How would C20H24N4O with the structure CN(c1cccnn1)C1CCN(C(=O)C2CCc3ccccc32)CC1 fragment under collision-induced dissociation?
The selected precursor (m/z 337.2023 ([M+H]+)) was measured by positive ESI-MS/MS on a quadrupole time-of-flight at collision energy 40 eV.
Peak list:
30-100%: 84.0808 [C5H10N+] 110.0716 [C5H8N3+] 117.0702 [C9H9+]
5-30%: 115.0546 [C9H7+] 193.1454 [C10H17N4+]
0-5%: 82.0653 [C5H8N+] 91.0539 [C7H7+]
Ion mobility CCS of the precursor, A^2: 176.1
